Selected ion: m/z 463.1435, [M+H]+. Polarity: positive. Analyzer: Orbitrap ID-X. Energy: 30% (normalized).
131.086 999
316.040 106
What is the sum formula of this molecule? C24H22N4O4S
Rings/DBs: 16
What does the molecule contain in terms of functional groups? amide, aniline nitrogen, sulfonamide, benzene ring, imidazole
Any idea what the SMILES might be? O=C(NCc1ccc2c(c1)CCC2)c1ccc(NS(=O)(=O)c2ccc3[nH]c(=O)[nH]c3c2)cc1
